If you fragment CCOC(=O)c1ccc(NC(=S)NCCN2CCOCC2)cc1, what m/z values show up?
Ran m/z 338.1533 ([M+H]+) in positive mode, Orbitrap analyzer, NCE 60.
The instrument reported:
major, 30-100% at m/z 223.054 [C10H11N2O2S+].
moderate, 5-30% at m/z 44.049 [C2H6N+] / 163.050 / 251.085 [C12H15N2O2S+] / 61.011.
minor, 0-5% at m/z 114.091 [C6H12NO+] / 119.060.
